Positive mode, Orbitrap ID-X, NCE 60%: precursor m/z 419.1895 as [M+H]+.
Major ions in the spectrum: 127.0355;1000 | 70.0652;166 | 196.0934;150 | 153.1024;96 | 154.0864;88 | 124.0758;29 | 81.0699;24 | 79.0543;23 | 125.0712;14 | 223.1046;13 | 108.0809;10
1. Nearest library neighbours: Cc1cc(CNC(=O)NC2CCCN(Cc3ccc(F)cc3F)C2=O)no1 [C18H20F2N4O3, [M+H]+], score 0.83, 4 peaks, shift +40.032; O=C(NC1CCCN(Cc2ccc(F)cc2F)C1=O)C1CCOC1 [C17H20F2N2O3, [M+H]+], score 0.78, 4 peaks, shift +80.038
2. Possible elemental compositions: C21H24F2N4O3 (+1.4 ppm), C17H32F2O7S (-3.5 ppm), C19H30O10 (-4.0 ppm), C20H28F2O7 (+4.6 ppm); 70 CHNOPSFCl formulas within 5 ppm
3. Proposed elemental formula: C21H24F2N4O3
4. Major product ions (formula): 196.0934 C11H12F2N+, 127.0355 C7H5F2+, 70.0652 C4H8N+
5. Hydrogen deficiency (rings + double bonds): 11
6. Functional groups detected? lactam, urea, benzene ring, aryl fluoride
7. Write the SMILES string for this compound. c1(F)cc(F)ccc1CN1CCCC(NC(=O)NCc2noc3c2CCCC3)C1=O
